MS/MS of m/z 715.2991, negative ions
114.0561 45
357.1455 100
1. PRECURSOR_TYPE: [2M-H]-
2. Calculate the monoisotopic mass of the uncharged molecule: 358.1529
3. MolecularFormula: C19H22N2O5
4. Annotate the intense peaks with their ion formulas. 357.1455 C19H21N2O5-, 114.0561 C5H8NO2-
5. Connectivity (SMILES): Cc1noc(C)c1COc1ccc(CC(=O)N2CCCC2C(=O)O)cc1
6. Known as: 1-(2-{4-[(3,5-dimethyl-1,2-oxazol-4-yl)methoxy]phenyl}acetyl)pyrrolidine-2-carboxylic acid
7. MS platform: Bruker timsTOF Pro 2
8. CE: stepped 20/40/60 eV
9. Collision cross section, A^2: 258.4
